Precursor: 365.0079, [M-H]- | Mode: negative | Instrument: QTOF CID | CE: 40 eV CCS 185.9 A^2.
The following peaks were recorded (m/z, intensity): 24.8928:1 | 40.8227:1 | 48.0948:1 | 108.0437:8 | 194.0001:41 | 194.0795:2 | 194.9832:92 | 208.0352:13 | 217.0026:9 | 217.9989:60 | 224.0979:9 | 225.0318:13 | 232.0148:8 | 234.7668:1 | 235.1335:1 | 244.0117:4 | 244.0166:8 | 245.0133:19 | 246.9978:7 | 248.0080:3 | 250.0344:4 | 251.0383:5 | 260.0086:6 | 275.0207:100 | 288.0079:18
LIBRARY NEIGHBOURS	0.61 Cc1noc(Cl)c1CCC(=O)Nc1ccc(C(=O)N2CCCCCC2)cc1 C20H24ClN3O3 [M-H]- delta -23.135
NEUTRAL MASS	366.0150
FORMULA	C14H11Cl2F3N2O2
FRAGMENTS	245.0133 C12H6ClN2O2-, 232.0148 C10H6ClF3N-, 217.9989 C9H4ClF3N-, 194.0001 C7H4ClF3N-, 108.0437 C6H6NO-
SMILES	Cc1noc(Cl)c1CCC(=O)Nc1ccc(Cl)c(C(F)(F)F)c1
